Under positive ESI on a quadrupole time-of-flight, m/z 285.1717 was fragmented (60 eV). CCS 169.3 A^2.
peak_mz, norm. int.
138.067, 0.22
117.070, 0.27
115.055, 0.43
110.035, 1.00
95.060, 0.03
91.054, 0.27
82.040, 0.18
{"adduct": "[M+H]+", "formula": "C16H20N4O", "smiles": "CCn1cc(NC(=O)N(C)C2Cc3ccccc3C2)cn1"}
